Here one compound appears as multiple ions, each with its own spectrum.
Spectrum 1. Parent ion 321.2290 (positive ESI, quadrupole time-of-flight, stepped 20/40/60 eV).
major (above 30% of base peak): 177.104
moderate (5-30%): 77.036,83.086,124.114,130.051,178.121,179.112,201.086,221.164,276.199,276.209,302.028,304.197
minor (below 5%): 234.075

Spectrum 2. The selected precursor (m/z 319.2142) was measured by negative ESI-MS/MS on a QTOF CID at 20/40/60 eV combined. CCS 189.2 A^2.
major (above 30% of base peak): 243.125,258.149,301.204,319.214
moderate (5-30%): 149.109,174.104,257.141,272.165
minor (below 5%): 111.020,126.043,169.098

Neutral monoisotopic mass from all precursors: 320.2217 from 321.2290 as [M+H]+, 320.2215 from 319.2142 as [M-H]-.
{"formula": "C17H28N4O2", "fragments": "from the [M+H]+ precursor, 130.051 C8H6N2+, 83.086 C6H11+", "smiles": "CCC(NC(=O)c1cc(C2CCCCC2)n[nH]1)(C(N)=O)C(C)C", "name": "2-[(3-cyclohexyl-1H-pyrazol-5-yl)formamido]-2-ethyl-3-methylbutanamide"}
